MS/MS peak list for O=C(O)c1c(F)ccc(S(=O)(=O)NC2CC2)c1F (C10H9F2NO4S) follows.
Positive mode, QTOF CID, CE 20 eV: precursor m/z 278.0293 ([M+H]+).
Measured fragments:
<pre>
[220.9734,100] (C7H3F2O4S+)
[220.9672,20]
[219.9839,9]
[204.9727,4]
[101.0218,4]
[185.0188,3]
[173.0011,3]
[101.0198,3]
[175.0093,2] (C6H6FNO2S+)
</pre>
Collision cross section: 154.0
